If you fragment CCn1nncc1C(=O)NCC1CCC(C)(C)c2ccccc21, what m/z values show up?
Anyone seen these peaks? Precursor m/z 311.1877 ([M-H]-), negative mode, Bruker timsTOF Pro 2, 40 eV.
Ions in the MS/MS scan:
283.1551 100
68.0491 96
96.0554 81
247.1702 10
311.1879 3
CCS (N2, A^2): 202.9
